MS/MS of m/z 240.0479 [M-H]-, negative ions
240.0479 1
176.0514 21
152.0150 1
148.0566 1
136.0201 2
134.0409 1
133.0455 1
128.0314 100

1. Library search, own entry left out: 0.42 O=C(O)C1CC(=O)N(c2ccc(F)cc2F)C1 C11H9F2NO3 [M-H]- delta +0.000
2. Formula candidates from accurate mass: C11H9F2NO3 (+0.5 ppm), C7H8FN7S (+2.4 ppm), C5H10F2N5O2P (+4.8 ppm); 9 CHNOPSFCl formulas within 5 ppm
3. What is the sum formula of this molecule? C11H9F2NO3
4. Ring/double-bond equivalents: 7
5. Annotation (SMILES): O=C(O)C1(C(=O)Nc2c(F)cccc2F)CC1
6. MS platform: Orbitrap ID-X
7. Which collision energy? NCE 30
